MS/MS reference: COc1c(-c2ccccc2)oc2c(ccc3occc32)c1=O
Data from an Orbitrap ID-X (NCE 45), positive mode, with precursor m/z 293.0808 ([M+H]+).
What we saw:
<peaks>
105.033 / 0.03
194.072 / 0.04
221.060 / 0.06
249.054 / 0.02
250.062 / 0.18
277.049 / 1.00
278.057 / 0.86
293.081 / 0.21
</peaks>
